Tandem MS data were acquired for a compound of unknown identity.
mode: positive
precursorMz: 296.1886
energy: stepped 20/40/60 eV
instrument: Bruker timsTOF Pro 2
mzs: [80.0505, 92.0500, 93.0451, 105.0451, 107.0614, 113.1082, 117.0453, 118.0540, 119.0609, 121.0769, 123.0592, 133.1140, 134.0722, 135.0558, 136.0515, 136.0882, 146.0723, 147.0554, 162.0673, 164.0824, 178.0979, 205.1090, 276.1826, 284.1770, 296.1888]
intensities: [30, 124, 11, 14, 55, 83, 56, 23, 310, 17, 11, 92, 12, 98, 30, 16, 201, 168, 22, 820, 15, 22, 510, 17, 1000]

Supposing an [M+H]+ ion, M works out to 296.1886 - 1.0073 = 295.1813 Da.
Formula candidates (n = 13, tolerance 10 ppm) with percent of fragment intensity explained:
C14H22FN5O +1.6 ppm, 99%
C17H21N5 +5.5 ppm, 40%
C14H25N5S -5.9 ppm, 40%
Alternative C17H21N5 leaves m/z 164.0824 unexplained; C14H22FN5O annotates it as C8H10N3O+.
C14H22FN5O accounts for the largest share of fragment intensity and is selected (+1.6 ppm, RDBE 6).
Main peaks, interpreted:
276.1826 C14H22N5O+, loss of hydrogen fluoride (FH)
164.0824 C8H10N3O+, loss of C6H13FN2
147.0554 C8H7N2O+, loss of C6H16FN3
119.0609 C7H7N2+, loss of C7H16FN3O
92.0500 C6H6N+, loss of C8H17FN4O
Pretty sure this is CC1(F)CNCCN(C(=O)c2cn[nH]c2C2CCNC2)C1 - formula checks out as C14H22FN5O.
